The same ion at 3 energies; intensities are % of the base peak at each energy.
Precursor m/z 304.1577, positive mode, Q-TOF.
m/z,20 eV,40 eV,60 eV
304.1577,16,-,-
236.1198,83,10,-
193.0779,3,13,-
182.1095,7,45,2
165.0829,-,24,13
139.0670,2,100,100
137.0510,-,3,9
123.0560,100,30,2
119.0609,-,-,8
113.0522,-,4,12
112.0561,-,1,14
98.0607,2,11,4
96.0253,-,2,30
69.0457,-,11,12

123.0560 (C6H7N2O+) dominates at low energy and 139.0670 (C7H8FN2+) at high energy.
Q: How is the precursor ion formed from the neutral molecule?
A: [M+H]+
Q: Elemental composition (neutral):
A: C15H18FN5O
Q: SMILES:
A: C1CN(c2ncccc2F)CCN1C(=O)CCn1cccn1
